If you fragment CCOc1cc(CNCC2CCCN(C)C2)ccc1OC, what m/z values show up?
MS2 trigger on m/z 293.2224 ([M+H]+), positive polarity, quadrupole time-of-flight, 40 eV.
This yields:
m/z (Th), Rel. Int., label
165.092, 1.000, C10H13O2+
137.060, 0.843, C8H9O2+
122.036, 0.113, C7H6O2+
109.064, 0.027, C7H9O+
94.042, 0.031, C6H6O+
CCS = 164.3
